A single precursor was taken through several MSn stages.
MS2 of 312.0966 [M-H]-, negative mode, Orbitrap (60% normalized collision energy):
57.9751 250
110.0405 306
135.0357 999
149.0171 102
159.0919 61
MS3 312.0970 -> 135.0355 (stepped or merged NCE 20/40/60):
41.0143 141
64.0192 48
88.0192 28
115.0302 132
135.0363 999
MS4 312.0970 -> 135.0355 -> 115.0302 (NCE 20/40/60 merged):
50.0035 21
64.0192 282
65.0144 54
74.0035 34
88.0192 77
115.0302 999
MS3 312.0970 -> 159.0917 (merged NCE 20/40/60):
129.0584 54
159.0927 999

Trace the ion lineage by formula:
C17H15FN3S- -(C7H4FNS)-> C10H11N2-
Q: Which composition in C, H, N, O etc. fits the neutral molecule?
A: C17H16FN3S
Q: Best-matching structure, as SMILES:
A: Fc1ccccc1NC(=S)NCCc1c[nH]c2ccccc12
